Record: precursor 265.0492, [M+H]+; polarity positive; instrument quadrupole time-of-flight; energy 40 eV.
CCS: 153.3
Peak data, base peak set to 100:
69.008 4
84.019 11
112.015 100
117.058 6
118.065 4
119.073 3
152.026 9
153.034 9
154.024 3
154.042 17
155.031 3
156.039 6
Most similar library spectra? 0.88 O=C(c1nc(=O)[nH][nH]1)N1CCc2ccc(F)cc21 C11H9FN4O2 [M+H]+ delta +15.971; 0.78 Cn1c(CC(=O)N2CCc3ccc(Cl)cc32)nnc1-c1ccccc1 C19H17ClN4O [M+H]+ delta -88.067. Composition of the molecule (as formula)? C11H9ClN4O2. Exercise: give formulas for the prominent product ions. 154.042 C8H9ClN+, 112.015 C3H2N3O2+, 84.019 C2H2N3O+. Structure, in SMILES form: O=C(c1nc(=O)[nH][nH]1)N1CCc2c(Cl)cccc21.
